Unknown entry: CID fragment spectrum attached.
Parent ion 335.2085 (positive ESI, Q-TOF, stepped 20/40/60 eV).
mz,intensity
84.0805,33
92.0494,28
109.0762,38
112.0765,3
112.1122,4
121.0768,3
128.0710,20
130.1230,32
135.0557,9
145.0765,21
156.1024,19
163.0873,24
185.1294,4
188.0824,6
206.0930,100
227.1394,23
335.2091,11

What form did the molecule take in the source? [M+H]+
Neutral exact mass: 334.2005
Precursor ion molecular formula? C17H27N4O3+
Fragment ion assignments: 206.0930 C10H12N3O2+; 130.1230 C7H16NO+; 109.0762 C6H9N2+; 92.0494 C6H6N+; 84.0805 C5H10N+
Any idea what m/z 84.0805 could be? C5H10N+
Loss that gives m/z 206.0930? C7H15NO
Fingerprint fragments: 84.0805 = tetrahydropyridinium (piperidine type)
Best-fit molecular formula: C17H26N4O3
Count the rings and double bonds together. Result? 7
Functional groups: amide, urea, pyridine, piperidine
Suggested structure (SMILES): CCOC1CCCN(C(=O)NCCC(=O)Nc2ccc(C)cn2)C1
Library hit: 3-[(3-ethoxypiperidine-1-carbonyl)amino]-N-(5-methylpyridin-2-yl)propanamide
